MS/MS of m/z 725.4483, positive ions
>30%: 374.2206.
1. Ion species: [2M+Na]+
2. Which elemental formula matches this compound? C22H29N3O
3. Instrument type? Bruker timsTOF Pro 2
4. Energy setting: 20 eV
5. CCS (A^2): 260.6
